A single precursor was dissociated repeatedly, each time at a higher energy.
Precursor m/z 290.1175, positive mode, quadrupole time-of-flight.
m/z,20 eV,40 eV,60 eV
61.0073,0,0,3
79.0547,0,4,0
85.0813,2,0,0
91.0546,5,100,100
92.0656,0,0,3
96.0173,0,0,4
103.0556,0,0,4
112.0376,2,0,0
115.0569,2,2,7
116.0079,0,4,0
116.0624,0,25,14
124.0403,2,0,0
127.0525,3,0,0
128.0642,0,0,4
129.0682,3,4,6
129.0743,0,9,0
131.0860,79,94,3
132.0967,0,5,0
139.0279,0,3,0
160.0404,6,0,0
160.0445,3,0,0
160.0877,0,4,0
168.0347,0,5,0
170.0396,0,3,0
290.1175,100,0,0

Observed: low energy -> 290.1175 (C14H21NNaO2S+) base peak; high energy -> 91.0546 (C7H7+) base peak.
1. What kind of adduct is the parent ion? [M+Na]+
2. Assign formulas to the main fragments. 131.0860 C10H11+; 116.0624 C9H8+; 91.0546 C7H7+
3. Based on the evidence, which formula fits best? C14H21NO2S
4. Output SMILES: CCCCS(=O)(=O)NC(c1ccccc1)C1CC1
